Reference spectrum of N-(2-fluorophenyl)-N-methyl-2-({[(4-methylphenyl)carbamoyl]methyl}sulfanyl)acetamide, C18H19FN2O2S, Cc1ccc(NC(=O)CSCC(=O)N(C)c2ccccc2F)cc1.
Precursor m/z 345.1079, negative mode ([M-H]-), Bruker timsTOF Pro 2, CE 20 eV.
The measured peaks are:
86.991 (39) C3H3OS-
106.067 (20)
127.002 (16)
138.038 (90) C7H8NS-
148.077 (18) C9H10NO-
178.034 (100) C9H8NOS-
220.044 (40) C11H10NO2S-
345.108 (23) C18H18FN2O2S-
CCS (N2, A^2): 178.7
